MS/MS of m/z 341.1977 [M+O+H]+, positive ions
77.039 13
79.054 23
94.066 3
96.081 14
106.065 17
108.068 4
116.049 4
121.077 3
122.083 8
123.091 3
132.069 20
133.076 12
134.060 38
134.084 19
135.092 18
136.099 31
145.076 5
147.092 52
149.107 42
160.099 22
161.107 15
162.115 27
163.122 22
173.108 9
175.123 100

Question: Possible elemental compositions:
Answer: C19H24N4O (+1.5 ppm), C9H25FN10S (-4.1 ppm), C13H29ClN4O3 (+8.3 ppm), C16H28N4OS (-8.9 ppm), C19H29FOS (+9.9 ppm); 25 CHNOPSFCl formulas within 10 ppm
Question: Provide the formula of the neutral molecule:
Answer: C19H24N4O
Question: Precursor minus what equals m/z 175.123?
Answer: C8H10N2O2
Question: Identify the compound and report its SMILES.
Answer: NC(=O)c1cccc(CN2CCCC2c2nc3c([nH]2)CCCC3)c1
Question: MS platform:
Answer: Bruker timsTOF Pro 2
Question: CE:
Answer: 60 eV
Question: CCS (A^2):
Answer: 179.6
